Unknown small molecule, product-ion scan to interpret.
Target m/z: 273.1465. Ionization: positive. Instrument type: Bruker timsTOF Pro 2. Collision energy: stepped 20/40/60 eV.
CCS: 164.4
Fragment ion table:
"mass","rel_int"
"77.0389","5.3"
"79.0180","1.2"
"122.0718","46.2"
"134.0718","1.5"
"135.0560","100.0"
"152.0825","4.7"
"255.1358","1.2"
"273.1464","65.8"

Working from [M+H]+: M = 273.1465 - 1.0073 = 272.1392 Da.
Got 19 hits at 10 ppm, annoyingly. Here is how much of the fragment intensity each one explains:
C10H17FN6O2 -1.8 ppm, 100%
C13H16N6O +2.4 ppm, 100%
C11H21N4O2P -3.6 ppm, 100%
Coverage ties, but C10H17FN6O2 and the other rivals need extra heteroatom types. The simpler C13H16N6O is right (+2.4 ppm; RDBE 9).
Major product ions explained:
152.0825 C7H10N3O+, loss of C6H7N3
135.0560 C7H7N2O+, loss of C6H10N4
122.0718 C6H8N3+, loss of C7H9N3O
Conclusion: N-{5H,6H,7H,8H-[1,2,4]triazolo[1,5-a]pyridin-8-yl}-4H,5H,6H-pyrrolo[1,2-b]pyrazole-2-carboxamide, C13H16N6O, O=C(NC1CCCn2ncnc21)c1cc2n(n1)CCC2.
